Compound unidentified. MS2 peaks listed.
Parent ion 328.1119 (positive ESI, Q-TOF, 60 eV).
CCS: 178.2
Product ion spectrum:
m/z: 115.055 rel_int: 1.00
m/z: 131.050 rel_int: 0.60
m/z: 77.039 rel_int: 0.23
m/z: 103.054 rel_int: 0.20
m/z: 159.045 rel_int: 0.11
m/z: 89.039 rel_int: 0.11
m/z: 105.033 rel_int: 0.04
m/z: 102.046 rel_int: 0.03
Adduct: [M+H]+
Formula: C17H17N3O2S
Smiles: O=C(C1=Cc2ccccc2OC1)N1CCN(c2nccs2)CC1
